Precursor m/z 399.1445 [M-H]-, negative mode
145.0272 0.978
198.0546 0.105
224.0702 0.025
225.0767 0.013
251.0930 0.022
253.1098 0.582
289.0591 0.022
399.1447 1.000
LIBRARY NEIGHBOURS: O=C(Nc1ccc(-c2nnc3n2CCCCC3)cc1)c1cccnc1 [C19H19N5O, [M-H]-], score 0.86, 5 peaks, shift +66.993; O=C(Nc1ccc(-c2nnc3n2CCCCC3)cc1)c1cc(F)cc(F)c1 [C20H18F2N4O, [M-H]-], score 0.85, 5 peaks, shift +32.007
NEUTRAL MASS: 400.1511
FORMULA: C21H19F3N4O
SMILES: O=C(Nc1ccc(-c2nnc3n2CCCCC3)cc1)c1ccc(C(F)(F)F)cc1
INSTRUMENT: Bruker timsTOF Pro 2
COLLISION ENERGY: 40 eV
CCS: 204.8
